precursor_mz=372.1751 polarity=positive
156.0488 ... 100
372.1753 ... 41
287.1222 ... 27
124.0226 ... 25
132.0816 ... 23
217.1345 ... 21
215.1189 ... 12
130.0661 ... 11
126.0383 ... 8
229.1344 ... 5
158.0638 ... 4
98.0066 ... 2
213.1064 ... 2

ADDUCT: [M+H]+
CANDIDATE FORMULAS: C20H25N3O2S (+2.9 ppm), C13H28ClFN5O2P (+6.8 ppm), C14H30ClN3O4S (+8.8 ppm); 69 CHNOPSFCl formulas within 10 ppm
FORMULA: C20H25N3O2S
FRAGMENTS: 287.1222 C16H19N2OS+, 156.0488 C7H10NOS+, 124.0226 C6H6NS+
SMILES: COCCc1ncc(CN2Cc3ccccc3CC2C(=O)NC2CC2)s1
INSTRUMENT: Bruker timsTOF Pro 2
COLLISION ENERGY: stepped 20/40/60 eV
CCS: 190.0
